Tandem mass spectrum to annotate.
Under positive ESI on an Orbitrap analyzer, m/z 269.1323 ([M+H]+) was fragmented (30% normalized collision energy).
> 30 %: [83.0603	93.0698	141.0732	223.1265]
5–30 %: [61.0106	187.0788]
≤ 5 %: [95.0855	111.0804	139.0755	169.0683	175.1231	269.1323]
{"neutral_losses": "CH2O2 (formic acid (or H2O + CO)) to 223.1265", "formula": "C13H20N2O2S", "smiles": "CSCC1CCC(C(=O)O)(n2cc(C)cn2)CC1"}
